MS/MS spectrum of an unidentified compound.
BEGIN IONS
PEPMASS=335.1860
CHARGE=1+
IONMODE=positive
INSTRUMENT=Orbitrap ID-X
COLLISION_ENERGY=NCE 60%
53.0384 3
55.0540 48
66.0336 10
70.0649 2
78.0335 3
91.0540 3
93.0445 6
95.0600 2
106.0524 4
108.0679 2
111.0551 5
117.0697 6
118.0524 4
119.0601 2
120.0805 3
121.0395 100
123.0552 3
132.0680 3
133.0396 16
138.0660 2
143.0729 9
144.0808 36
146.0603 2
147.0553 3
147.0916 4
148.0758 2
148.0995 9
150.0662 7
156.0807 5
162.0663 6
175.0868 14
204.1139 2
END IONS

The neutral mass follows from [M+H]+ as 335.1860 - 1.0073 = 334.1787 Da.
We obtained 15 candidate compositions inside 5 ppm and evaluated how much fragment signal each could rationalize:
C10H20F2N10O -0.7 ppm, 76%
C20H22N4O -1.9 ppm, 99%
C13H19FN10 +2.7 ppm, 50%
Result: C20H22N4O explains the most MS/MS signal at -1.9 ppm, RDBE 12.
Subformula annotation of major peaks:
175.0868 C10H11N2O+, loss of C10H12N2
150.0662 C7H8N3O+, loss of C13H15N
148.0995 C9H12N2+, loss of C11H11N2O
144.0808 C10H10N+, loss of C10H13N3O
143.0729 C10H9N+, loss of C10H14N3O
133.0396 C7H5N2O+, loss of C13H18N2
121.0395 C6H5N2O+, loss of C14H18N2
93.0445 C5H5N2+, loss of C15H18N2O
55.0540 C4H7+, loss of C16H16N4O
It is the C20H22N4O compound drawn as C(Cc1c[nH]c2ccccc12)NC(=O)c1ccc(NCC2CC2)nc1.
